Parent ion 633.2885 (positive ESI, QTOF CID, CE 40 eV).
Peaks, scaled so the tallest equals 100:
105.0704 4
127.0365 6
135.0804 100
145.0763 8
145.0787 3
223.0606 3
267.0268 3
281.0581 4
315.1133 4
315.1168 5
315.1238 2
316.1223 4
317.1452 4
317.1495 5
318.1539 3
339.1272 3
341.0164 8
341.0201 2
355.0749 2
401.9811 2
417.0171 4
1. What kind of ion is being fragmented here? [2M+H]+
2. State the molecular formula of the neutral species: C15H19F3N2O2
3. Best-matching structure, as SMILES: COc1cc(CNC2CCN(CC(F)(F)F)C2=O)ccc1C
